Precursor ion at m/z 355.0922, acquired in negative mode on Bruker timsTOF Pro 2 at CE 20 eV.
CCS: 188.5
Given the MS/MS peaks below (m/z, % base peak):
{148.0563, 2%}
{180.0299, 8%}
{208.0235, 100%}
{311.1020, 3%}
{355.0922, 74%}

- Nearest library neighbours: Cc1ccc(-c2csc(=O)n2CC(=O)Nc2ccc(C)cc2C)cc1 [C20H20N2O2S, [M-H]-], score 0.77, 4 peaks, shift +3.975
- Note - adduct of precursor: [M-H]-
- neutral_monoisotopic_mass: 356.0995
- Write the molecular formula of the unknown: C19H17FN2O2S
- Annotated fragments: 311.1020 C18H16FN2S-; 208.0235 C10H7FNOS-; 180.0299 C9H7FNS-
- Does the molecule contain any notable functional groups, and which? amide; benzene ring; thiazole; aryl fluoride
- Top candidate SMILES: CCc1ccc(NC(=O)Cn2c(-c3cccc(F)c3)csc2=O)cc1
